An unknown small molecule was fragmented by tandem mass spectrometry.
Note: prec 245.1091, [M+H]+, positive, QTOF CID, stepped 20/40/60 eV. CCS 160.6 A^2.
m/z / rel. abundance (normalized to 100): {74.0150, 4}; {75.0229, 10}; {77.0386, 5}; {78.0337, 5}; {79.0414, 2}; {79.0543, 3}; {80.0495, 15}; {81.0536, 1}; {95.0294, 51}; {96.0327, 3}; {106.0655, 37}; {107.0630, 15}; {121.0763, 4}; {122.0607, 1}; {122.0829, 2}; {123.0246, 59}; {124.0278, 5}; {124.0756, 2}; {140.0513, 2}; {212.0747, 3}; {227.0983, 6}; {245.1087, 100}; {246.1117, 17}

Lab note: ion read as [M+H]+, so M = 245.1091 - 1.0073 = 244.1018 Da.
formula_candidates=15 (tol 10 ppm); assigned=C14H13FN2O; error=+2.6 ppm; rdbe=9
The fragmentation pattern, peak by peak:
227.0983 C14H12FN2+, loss of water (H2O)
123.0246 C7H4FO+, loss of C7H10N2
106.0655 C7H8N+, loss of C7H6FNO
95.0294 C6H4F+, loss of C8H10N2O
80.0495 C5H6N+, loss of C9H8FNO
78.0337 C5H4N+, loss of C9H10FNO
75.0229 C6H3+, loss of C8H11FN2O
The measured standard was 4-fluoro-N-[1-(pyridin-3-yl)ethyl]benzamide (C14H13FN2O), SMILES CC(NC(=O)c1ccc(F)cc1)c1cccnc1.
Chiral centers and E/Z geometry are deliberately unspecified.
